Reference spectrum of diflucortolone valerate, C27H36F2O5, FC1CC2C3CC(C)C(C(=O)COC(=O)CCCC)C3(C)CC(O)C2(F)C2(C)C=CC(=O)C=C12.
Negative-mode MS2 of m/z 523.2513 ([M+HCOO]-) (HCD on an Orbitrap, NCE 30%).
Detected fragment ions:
44.998 (100)
373.181 (88)
101.060 (64)
457.239 (34)
393.187 (21)
353.174 (21)
359.163 (13)
409.237 (8)
